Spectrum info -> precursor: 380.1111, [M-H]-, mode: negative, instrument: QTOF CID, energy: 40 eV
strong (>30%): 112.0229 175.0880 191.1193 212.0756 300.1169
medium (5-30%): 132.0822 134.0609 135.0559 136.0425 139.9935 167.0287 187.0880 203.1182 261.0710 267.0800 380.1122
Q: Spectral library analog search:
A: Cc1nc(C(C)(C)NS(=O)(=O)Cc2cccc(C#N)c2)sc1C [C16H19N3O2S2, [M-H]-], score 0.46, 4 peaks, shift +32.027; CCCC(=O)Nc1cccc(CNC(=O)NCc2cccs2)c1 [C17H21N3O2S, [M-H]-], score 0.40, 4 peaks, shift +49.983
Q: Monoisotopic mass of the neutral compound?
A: 381.1181
Q: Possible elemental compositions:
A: C17H23N3O3S2 (+0.8 ppm), C14H16FN7O5 (-3.5 ppm), C11H25F2N3O5S2 (-5.2 ppm), C18H13F2N7O (+9.0 ppm); 124 CHNOPSFCl formulas within 10 ppm
Q: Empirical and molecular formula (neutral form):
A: C17H23N3O3S2
Q: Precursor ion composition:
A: C17H22N3O3S2-
Q: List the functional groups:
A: amide, sulfonamide, benzene ring, thiazole
Q: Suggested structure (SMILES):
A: Cc1nc(CCNC(=O)c2ccc(S(=O)(=O)NC(C)(C)C)cc2)cs1
